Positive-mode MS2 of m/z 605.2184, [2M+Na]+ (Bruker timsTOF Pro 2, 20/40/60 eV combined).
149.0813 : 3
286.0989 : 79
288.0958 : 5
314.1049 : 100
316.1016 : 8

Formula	C13H17N5OS
Fragments	314.1049 C13H17N5NaOS+
Groups	amide; thiophene
Smiles	O=C(Cn1nnc(-c2cccs2)n1)N1CCCCCC1
